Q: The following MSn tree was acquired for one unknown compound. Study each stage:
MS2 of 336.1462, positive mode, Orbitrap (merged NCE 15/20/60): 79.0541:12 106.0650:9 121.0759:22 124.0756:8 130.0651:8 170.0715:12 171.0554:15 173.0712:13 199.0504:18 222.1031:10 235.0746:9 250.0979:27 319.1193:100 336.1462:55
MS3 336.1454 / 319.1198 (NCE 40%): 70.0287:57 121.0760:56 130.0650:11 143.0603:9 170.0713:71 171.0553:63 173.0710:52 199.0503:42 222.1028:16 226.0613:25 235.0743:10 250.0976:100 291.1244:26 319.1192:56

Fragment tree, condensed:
C18H18N5O2+, minus H3N gives C18H15N4O2+
Question: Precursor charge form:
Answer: [M+H]+
Question: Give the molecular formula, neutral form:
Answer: C18H17N5O2
Question: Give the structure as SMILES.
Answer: Cc1ccc(O)cc1Nc1ccnc(Nc2cccc(C(N)=O)c2)n1
Question: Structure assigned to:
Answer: Lck inhibitor 2
